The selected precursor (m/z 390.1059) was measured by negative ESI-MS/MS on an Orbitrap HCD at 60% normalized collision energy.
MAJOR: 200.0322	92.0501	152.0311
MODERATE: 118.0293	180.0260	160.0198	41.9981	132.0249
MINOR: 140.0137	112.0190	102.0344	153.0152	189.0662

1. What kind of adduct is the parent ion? [M-H]-
2. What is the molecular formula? C19H16F3N3O3
3. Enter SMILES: CCNC(=O)c1ccc(NC(=O)c2cc3c(C(F)(F)F)cc(C)nc3o2)cc1
